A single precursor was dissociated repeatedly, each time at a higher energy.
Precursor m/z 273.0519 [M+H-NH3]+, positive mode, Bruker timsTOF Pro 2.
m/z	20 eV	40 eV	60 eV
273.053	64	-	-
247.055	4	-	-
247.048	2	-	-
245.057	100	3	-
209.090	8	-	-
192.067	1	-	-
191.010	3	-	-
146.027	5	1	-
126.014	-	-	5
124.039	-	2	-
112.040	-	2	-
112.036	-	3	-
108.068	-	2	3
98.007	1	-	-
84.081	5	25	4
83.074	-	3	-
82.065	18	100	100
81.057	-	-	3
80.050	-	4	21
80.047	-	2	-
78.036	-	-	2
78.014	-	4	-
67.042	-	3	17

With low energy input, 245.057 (C7H12F3N2O2S+) is the prominent product ion; with high energy input, 82.065 (C5H8N+) is.
Assigned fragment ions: 245.057 C7H12F3N2O2S+; 84.081 C5H10N+; 82.065 C5H8N+; 67.042 C4H5N+. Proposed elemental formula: C8H14F3N3O3S. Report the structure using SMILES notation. NS(=O)(=O)N1CCC(C(=O)NCC(F)(F)F)CC1.
